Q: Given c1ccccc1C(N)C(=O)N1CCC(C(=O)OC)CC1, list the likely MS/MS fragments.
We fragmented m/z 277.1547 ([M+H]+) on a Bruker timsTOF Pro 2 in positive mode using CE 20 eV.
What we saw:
ProductMz  RA  ion
106.066  10  C7H8N+
142.087  4  C7H12NO2+
144.102  7  C7H14NO2+
232.134  100  C14H18NO2+
260.129  4  C15H18NO3+
277.155  3  C15H21N2O3+
Collision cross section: 163.9
